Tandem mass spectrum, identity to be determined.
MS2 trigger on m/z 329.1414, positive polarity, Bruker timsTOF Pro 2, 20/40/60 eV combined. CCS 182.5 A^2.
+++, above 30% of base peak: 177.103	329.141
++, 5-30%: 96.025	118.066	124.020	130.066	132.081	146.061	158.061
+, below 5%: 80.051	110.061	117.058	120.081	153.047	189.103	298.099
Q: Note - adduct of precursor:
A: [M+H]+
Q: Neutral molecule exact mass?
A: 328.1336
Q: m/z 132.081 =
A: C9H10N+
Q: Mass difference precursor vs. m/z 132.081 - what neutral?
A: C8H8FN3O2
Q: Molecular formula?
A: C17H17FN4O2
Q: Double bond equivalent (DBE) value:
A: 11
Q: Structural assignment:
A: CN1C(=O)CC(CNC(=O)c2ccncc2F)C1c1cccnc1
